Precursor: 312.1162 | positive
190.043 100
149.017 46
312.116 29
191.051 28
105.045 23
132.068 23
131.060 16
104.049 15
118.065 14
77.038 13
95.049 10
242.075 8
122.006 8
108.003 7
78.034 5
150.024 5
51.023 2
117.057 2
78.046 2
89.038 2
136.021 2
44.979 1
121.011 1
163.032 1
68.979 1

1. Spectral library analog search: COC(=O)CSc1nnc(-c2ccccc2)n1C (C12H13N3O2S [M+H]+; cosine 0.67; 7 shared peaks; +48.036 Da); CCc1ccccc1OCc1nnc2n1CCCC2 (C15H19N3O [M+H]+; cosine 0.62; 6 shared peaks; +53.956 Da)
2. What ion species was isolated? [M+H-H2O]+
3. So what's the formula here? C17H19N3O2S
4. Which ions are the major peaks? 191.051 C9H9N3S+, 190.043 C9H8N3S+, 150.024 C7H6N2S+, 149.017 C7H5N2S+, 132.068 C8H8N2+, 131.060 C8H7N2+, 118.065 C8H8N+, 77.038 C6H5+
5. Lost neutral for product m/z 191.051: C8H9O
6. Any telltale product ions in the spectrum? 77.038 = phenyl
7. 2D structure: Cc1ccc(C)c(OCC(=O)NNC(=S)Nc2ccccc2)c1
8. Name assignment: 2-[(2,5-dimethylphenoxy)acetyl]-N-phenylhydrazinecarbothioamide
9. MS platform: Orbitrap ID-X, MSn scans merged into one pseudo-MS2
10. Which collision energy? stepped or merged NCE 20/30/40/60
